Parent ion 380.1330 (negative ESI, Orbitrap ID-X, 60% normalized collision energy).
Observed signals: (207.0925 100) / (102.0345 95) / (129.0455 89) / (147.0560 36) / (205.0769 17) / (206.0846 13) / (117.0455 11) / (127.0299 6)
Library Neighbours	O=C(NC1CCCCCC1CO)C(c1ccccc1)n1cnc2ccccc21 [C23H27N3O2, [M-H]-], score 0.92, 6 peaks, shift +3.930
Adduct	[M-H]-
Formula	C20H17F2N5O
Fragments	207.0925 C14H11N2-, 205.0769 C14H9N2-, 129.0455 C8H5N2-, 117.0455 C7H5N2-, 102.0345 C7H4N-
Groups	amide; benzene ring; imidazole; pyrazole
Smiles	Cn1ncc(NC(=O)C(c2ccccc2)n2cnc3ccccc32)c1C(F)F
